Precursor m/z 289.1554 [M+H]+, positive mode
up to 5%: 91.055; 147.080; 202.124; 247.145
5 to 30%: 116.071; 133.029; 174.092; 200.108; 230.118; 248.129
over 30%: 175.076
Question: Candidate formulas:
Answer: C16H20N2O3 (+2.5 ppm), C13H24ClF3O (+4.7 ppm), C11H20F4N2O2 (+7.1 ppm), C16H23ClF2 (+8.6 ppm); 20 CHNOPSFCl formulas within 10 ppm
Question: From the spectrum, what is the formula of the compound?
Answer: C16H20N2O3
Question: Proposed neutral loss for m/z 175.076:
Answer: C5H10N2O
Question: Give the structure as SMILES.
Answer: CC(=O)N1CC(NC(=O)c2ccc3c(c2)CC(C)(C)O3)C1
Question: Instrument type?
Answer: Bruker timsTOF Pro 2
Question: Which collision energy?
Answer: 40 eV
Question: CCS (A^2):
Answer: 169.8
